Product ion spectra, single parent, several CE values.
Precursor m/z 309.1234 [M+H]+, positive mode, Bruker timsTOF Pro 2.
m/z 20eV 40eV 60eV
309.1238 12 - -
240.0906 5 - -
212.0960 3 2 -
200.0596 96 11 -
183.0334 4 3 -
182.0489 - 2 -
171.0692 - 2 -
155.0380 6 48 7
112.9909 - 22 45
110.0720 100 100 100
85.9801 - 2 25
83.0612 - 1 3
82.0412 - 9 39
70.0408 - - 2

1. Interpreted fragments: 200.0596 C8H11ClN3O+; 155.0380 C7H8ClN2+; 112.9909 C4H2ClN2+; 110.0720 C5H8N3+
2. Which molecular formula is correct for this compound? C13H17ClN6O
3. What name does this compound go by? 5-chloro-2-(propan-2-yl)-N-[2-(4H-1,2,4-triazol-3-yl)propan-2-yl]pyrimidine-4-carboxamide
4. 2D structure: CC(C)c1ncc(Cl)c(C(=O)NC(C)(C)c2nnc[nH]2)n1
